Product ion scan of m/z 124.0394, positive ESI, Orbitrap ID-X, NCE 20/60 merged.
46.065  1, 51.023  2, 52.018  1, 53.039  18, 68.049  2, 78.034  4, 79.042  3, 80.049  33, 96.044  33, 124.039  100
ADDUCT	[M+H]+
CANDIDATE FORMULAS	C6H5NO2 (+0.8 ppm)
FORMULA	C6H5NO2
NP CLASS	Alkaloids > Nicotinic acid alkaloids
GROUPS	carboxylic acid; pyridine
SMILES	O=C(O)c1cccnc1
NAME	nicotinic acid
REPORTED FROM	Homo sapiens, Angelica sinensis, Pisum sativum, Euphorbia lancifolia and others
